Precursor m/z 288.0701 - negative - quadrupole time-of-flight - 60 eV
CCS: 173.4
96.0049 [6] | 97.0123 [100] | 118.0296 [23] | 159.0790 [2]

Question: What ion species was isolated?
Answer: [M-H]-
Question: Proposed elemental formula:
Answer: C15H15NO3S
Question: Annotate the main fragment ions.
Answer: 118.0296 C7H4NO-; 97.0123 C5H5S-; 96.0049 C5H4S-
Question: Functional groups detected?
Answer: carboxylic acid; amide; benzene ring; thiophene
Question: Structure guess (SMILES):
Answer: Cc1ccc(C(=O)Nc2ccc(CCC(=O)O)cc2)s1
